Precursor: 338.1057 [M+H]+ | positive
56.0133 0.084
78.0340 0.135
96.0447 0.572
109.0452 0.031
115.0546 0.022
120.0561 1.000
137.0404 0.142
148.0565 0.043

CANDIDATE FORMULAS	C8H21ClFN5O4S (-0.8 ppm), C15H17FN3O3P (-2.2 ppm), C17H12FN5O2 (+2.7 ppm), C9H17ClFN9S (-4.7 ppm); 38 CHNOPSFCl formulas within 5 ppm
FORMULA	C17H12FN5O2
FRAGMENTS	120.0561 C6H6N3+, 109.0452 C7H6F+, 78.0340 C5H4N+
GROUPS	benzene ring; pyridine; aryl fluoride
SMILES	Cc1ccc(-c2nnc(Cc3nc(-c4ccccn4)no3)o2)cc1F
INSTRUMENT	Orbitrap ID-X
COLLISION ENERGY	NCE 60
